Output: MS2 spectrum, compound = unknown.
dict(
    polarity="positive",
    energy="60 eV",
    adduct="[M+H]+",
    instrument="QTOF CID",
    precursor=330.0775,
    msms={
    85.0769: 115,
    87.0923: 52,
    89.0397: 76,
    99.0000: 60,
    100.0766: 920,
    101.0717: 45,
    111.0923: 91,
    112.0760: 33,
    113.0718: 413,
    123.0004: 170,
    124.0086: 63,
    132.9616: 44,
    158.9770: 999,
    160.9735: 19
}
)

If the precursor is [M+H]+, then M = 330.0775 - 1.0073 = 329.0702 Da.
The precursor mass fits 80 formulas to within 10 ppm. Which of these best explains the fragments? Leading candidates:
C8H14F2N5O5P +0.5 ppm, 99%
C14H17Cl2N3O2 +1.3 ppm, 99%
C13H17ClN3O3P +1.9 ppm, 99%
C11H16N5O3PS -2.8 ppm, 100%
C12H13ClFN5O3 +3.4 ppm, 99%
Equal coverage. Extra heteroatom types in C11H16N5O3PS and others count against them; C14H17Cl2N3O2 stands (+1.3 ppm, RDBE 7).
Main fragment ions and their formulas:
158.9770 C7H5Cl2+, loss of C7H13N3O2
123.0004 C7H4Cl+, loss of C7H14ClN3O2
113.0718 C5H9N2O+, loss of C9H9Cl2NO
111.0923 C6H11N2+, loss of C8H7Cl2NO2
100.0766 C5H10NO+, loss of C9H8Cl2N2O
89.0397 C7H5+, loss of C7H13Cl2N3O2
85.0769 C4H9N2+, loss of C10H9Cl2NO2
Fragment-to-structure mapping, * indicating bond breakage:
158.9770 *Cc1ccc(Cl)c(Cl)c1
113.0718 *N1CCC(=O)N(*)CC1
Candidate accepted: CN1CCN(C(=O)NCc2ccc(Cl)c(Cl)c2)CCC1=O, C14H17Cl2N3O2.
